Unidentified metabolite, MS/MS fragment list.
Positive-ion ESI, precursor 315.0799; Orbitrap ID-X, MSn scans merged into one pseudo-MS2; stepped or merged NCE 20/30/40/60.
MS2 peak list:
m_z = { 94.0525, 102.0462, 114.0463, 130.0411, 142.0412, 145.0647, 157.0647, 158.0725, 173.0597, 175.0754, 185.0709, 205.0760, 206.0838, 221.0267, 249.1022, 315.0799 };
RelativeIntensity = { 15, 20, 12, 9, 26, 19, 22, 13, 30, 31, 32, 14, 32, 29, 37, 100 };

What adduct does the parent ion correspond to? [M+H]+
Neutral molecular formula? C16H14N2O3S
Best-matching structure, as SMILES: COc1ccc2cc(S(=O)(=O)Nc3ccccn3)ccc2c1
